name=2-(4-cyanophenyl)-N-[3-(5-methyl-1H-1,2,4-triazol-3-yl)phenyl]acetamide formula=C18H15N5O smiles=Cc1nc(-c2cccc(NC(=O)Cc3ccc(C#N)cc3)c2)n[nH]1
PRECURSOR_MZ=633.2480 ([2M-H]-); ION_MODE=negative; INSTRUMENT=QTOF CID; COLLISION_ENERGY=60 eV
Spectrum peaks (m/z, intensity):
{199.063, 100}
{116.051, 66}
{173.083, 34}
{142.029, 33}
{143.037, 5}
Ion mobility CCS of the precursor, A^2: 250.3
